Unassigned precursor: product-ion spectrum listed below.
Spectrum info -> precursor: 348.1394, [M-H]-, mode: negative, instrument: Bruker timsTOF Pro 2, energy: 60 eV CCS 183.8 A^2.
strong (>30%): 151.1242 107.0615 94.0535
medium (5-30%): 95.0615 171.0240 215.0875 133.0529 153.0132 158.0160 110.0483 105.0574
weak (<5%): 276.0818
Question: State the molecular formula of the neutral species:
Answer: C17H23N3O3S
Question: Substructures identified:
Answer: aniline nitrogen, sulfonamide, benzene ring, pyrazole
Question: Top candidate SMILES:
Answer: Cc1nn(CC(C)C)c(C)c1S(=O)(=O)Nc1ccc2c(c1)COC2
